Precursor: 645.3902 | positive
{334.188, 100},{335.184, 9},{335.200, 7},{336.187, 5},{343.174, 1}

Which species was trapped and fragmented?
[2M+Na]+
Monoisotopic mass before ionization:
311.1998
Which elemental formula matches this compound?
C19H25N3O
Which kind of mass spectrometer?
Bruker timsTOF Pro 2
Collision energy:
20 eV
CCS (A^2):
269.6
